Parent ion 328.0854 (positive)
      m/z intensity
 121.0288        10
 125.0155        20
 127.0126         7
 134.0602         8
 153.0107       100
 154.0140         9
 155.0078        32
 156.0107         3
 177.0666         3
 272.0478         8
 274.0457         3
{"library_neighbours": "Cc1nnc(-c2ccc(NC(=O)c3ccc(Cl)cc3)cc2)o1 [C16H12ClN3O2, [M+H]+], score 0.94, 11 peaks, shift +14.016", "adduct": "[M+H]+", "candidate_formulas": "C17H14ClN3O2 (+2.0 ppm), C23H9N3 (-4.7 ppm), C13H12F3N5S (+4.8 ppm), C11H14F4N3O2P (+6.6 ppm); 72 CHNOPSFCl formulas within 10 ppm", "formula": "C17H14ClN3O2", "precursor_ion": "C17H15ClN3O2+", "diagnostic_ions": "125.0155 = chlorobenzyl", "smiles": "Cc1nnc(-c2ccc(NC(=O)c3cccc(Cl)c3C)cc2)o1", "instrument": "Bruker timsTOF Pro 2", "collision_energy": "40 eV", "ccs": "184.0"}
